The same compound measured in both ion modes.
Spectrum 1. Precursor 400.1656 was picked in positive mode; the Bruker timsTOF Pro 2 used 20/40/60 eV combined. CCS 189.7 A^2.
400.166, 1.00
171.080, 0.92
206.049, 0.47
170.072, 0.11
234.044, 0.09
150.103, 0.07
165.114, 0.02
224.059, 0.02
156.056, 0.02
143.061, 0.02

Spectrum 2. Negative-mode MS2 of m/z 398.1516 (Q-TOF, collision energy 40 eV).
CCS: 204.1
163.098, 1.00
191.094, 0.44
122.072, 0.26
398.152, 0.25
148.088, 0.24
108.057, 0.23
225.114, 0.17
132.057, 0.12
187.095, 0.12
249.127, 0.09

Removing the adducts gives 399.1583 from 400.1656 as [M+H]+; 399.1589 from 398.1516 as [M-H]-.
{"formula": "C19H22ClN7O", "fragments": "from the [M+H]+ precursor, 234.044 C11H9ClN3O+, 206.049 C10H9ClN3+, 170.072 C10H8N3+, 150.103 C8H12N3+", "smiles": "c1(C)cc(C)nn1-c1ccc(Cl)c(C(=O)N2CCCC(c3n[nH]c(C)n3)C2)n1"}
